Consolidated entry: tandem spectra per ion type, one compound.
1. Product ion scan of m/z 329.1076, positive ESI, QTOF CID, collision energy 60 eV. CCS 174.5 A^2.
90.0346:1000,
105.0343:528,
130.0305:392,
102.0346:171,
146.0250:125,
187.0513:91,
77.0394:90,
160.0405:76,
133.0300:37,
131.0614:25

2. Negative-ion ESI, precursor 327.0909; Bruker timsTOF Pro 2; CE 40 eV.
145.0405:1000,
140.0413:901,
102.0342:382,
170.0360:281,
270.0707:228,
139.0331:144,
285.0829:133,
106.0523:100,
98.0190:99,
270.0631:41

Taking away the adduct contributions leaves 328.1003 from 329.1076 as [M+H]+; 328.0982 from 327.0909 as [M-H]-.
Formula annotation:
C16H16N4O2S
Top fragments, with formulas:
from the [M+H]+ precursor, 187.0513 C10H7N2O2+, 105.0343 C7H5O+, 102.0346 C7H4N+, 90.0346 C6H4N+, 77.0394 C6H5+
Molecule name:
N-(4-ethyl-5-methyl-1,3-thiazol-2-yl)-2-(5-methyl-1,3,4-oxadiazol-2-yl)benzamide
Structure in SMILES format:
CCc1nc(NC(=O)c2ccccc2-c2nnc(C)o2)sc1C
